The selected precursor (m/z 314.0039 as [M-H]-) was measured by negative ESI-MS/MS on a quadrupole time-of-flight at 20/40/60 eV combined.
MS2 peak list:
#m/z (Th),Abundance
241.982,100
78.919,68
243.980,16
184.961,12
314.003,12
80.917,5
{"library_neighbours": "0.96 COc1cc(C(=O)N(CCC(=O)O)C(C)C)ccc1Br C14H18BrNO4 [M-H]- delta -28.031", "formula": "C12H14BrNO4", "fragments": "241.982 C9H9BrNO2-, 184.961 C7H6BrO-, 78.919 Br-", "diagnostic_ions": "78.919 = bromide", "rdbe": "6", "name": "3-[1-(4-bromo-3-methoxyphenyl)-N-methylformamido]propanoic acid", "smiles": "COc1cc(C(=O)N(C)CCC(=O)O)ccc1Br"}
